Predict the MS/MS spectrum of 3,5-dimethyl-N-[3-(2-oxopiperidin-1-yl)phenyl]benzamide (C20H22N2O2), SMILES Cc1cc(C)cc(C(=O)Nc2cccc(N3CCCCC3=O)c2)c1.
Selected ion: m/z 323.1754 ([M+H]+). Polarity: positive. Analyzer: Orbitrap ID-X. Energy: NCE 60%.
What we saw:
above 30% of base peak: 105.070 133.065
5-30%: 79.054 118.065 123.080 132.044 133.076 174.091 305.165
below 5%: 103.054 146.060 146.096
